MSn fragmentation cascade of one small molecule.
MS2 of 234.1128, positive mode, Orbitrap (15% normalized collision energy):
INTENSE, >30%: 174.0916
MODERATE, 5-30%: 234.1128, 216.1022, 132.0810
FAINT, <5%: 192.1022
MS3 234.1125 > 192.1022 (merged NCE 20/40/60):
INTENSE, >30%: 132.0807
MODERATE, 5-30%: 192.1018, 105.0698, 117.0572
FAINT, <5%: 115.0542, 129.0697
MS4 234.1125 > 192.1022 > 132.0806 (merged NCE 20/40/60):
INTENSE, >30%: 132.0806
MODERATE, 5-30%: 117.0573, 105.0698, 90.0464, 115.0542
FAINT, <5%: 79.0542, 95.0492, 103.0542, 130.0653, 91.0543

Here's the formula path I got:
C13H16NO3+ -(C2H2O)-> C11H14NO2+ -(C2H4O2)-> C9H10N+
1. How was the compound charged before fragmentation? [M+H]+
2. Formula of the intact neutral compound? C13H15NO3
3. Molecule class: Organoheterocyclic compounds > Tetrahydroisoquinolines
4. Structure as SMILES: CC(=O)N1CCc2ccccc2C1CC(=O)O
